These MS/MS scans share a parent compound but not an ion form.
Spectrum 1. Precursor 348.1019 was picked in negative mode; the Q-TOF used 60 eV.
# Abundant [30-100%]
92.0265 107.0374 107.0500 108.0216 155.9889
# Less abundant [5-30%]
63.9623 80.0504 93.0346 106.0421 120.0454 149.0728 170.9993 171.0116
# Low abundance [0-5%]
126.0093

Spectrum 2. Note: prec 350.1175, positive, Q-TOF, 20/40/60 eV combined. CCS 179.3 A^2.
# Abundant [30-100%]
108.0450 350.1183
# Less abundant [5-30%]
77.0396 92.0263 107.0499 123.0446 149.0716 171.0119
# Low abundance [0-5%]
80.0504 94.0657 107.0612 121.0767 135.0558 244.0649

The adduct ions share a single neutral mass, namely 349.1092 from 348.1019 as [M-H]-; 349.1102 from 350.1175 as [M+H]+.
Formula: C16H19N3O4S
Fragments: from the [M-H]- precursor, 171.0116 C7H7O3S-; 170.9993 C6H5NO3S-; 107.0500 C7H7O-; 107.0374 C6H5NO-; 80.0504 C5H6N-
Smiles: COc1ccc(S(=O)(=O)N2CC(NC(=O)c3cccn3C)C2)cc1
